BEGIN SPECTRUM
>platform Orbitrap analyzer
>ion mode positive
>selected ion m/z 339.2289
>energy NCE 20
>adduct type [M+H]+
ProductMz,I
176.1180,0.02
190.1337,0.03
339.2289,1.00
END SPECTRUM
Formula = C19H26N6
Smiles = Cc1cc(C)nc(N2CCN(c3nc(C4CC4)nc(C)c3C)CC2)n1
Name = 2-cyclopropyl-4-[4-(4,6-dimethylpyrimidin-2-yl)piperazin-1-yl]-5,6-dimethylpyrimidine
